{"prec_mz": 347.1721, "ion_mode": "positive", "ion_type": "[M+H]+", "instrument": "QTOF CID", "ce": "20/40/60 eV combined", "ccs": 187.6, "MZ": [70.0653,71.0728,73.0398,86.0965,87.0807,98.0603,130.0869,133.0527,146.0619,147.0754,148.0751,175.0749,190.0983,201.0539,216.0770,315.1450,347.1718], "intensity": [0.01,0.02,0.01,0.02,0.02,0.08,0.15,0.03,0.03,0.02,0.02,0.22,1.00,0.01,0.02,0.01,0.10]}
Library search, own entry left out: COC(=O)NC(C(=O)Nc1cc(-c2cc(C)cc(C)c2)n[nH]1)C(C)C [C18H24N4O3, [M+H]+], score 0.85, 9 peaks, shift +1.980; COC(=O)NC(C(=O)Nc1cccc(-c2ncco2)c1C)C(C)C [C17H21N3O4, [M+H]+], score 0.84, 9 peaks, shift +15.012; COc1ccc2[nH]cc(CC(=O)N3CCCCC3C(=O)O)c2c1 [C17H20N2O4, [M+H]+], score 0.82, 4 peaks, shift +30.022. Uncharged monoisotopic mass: 346.1641. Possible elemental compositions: C17H22N4O4 (+2.1 ppm), C14H26ClF3N2O2 (+3.9 ppm), C11H24F2N4O6 (-4.5 ppm), C10H19FN10O3 (+6.5 ppm); 54 CHNOPSFCl formulas within 10 ppm. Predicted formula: C17H22N4O4. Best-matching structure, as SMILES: C(NC(=O)OC)(C(=O)Nc1cc(-c2ccccc2OC)n[nH]1)C(C)C.
